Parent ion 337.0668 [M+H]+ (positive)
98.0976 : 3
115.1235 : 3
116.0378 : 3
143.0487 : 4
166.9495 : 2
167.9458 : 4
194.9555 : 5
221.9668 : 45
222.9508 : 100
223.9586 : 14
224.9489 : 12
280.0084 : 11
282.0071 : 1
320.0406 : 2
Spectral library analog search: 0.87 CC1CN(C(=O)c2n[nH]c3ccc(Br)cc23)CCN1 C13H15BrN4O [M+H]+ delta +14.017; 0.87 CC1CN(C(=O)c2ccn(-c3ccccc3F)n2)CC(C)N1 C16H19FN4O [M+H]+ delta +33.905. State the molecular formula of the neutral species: C14H17BrN4O. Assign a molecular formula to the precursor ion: C14H18BrN4O+. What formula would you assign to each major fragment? 223.9586 C8H5BrN2O+; 222.9508 C8H4BrN2O+; 221.9668 C8H5BrN3+. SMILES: CC1CN(C(=O)c2n[nH]c3ccc(Br)cc23)CC(C)N1. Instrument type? Bruker timsTOF Pro 2. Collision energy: 40 eV. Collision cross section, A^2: 177.2.
